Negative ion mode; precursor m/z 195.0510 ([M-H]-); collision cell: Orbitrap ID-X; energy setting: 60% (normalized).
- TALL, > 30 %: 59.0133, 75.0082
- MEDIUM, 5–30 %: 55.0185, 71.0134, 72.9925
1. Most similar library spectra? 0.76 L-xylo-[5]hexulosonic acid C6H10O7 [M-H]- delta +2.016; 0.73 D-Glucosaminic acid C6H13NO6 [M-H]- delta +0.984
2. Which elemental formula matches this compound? C6H12O7
3. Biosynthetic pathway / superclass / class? Carbohydrates; Saccharides; Monosaccharides
4. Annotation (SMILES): O=C(O)C(O)C(O)C(O)C(O)CO
5. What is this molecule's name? gluconic acid
6. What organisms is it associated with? Escherichia coli, Arabidopsis thaliana, Vicia faba, Penicillium expansum and 4 more
